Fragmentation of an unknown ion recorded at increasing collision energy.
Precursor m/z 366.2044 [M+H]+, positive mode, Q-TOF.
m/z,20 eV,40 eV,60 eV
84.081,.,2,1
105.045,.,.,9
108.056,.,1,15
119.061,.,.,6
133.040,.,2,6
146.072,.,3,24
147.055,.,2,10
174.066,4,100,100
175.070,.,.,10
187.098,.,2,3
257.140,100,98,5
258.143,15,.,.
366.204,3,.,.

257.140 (C14H17N4O+) rules the low-energy spectrum, and 174.066 (C9H8N3O+) rules the high-energy one.
formula	C19H23N7O
smiles	Cc1cc2ncc(C(=O)N3CCCC3Cn3cc(C4CC4)nn3)c(C)n2n1
